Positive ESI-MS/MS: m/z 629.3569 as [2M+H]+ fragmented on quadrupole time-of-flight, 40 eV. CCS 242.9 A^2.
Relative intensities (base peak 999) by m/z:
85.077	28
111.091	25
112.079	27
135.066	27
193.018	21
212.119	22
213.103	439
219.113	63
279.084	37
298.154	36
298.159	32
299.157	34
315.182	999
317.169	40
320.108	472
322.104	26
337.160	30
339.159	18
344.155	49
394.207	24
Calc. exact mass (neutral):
314.1743
Which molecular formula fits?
C17H22N4O2
Can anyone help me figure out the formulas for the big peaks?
315.182 C17H23N4O2+; 219.113 C12H15N2O2+; 213.103 C13H13N2O+
Tentative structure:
Cc1cc(C)n(Cc2ccc(C(=O)NCCCC(N)=O)cc2)n1
